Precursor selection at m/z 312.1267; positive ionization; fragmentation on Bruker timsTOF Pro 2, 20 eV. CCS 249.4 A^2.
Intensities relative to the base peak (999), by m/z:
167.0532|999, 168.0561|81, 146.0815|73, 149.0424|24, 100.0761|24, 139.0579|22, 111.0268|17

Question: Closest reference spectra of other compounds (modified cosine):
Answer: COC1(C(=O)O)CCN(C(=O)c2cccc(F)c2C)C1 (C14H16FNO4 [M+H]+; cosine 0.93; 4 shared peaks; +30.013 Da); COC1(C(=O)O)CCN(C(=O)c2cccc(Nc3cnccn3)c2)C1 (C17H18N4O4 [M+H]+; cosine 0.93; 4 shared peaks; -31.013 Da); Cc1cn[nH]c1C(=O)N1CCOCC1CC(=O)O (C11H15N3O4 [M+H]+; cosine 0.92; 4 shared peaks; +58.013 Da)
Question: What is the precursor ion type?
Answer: [M+H]+
Question: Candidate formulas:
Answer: C15H21NO4S (+0.9 ppm), C16H17N5S (-3.4 ppm), C15H18FNO5 (+8.1 ppm); 36 CHNOPSFCl formulas within 10 ppm
Question: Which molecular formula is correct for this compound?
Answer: C15H21NO4S
Question: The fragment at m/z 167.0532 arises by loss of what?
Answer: C6H11NO3
Question: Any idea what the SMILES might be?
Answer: Cc1ccc(CCCC(=O)NC2(C(=O)O)CCOCC2)s1
